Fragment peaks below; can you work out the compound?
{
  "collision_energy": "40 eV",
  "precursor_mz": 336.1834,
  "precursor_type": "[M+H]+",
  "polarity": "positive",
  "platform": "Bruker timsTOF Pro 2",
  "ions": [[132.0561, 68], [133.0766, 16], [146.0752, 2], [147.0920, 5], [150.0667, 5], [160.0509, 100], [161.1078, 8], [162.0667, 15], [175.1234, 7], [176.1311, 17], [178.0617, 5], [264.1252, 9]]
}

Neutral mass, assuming [M+H]+: 336.1834 - 1.0073 = 335.1761 Da.
The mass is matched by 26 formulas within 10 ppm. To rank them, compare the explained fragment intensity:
C19H21N5O +4.5 ppm, 97%
C17H26N3O2P -0.4 ppm, 95%
C16H22FN5O2 +1.1 ppm, 95%
C16H25N5OS -5.5 ppm, 94%
C18H26ClN3O -0.9 ppm, 93%
The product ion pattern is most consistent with C19H21N5O (mass error +4.5 ppm, RDBE 12).
Reading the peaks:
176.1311 C11H16N2+, loss of C8H6N3O
162.0667 C8H8N3O+, loss of C11H14N2
160.0509 C8H6N3O+, loss of C11H16N2
133.0766 C8H9N2+, loss of C11H13N3O
132.0561 C7H6N3+, loss of C12H16N2O
Taken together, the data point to CC1CCN(C)c2ccccc2N1C(=O)c1ccnc2c1ncn2C (C19H21N5O).
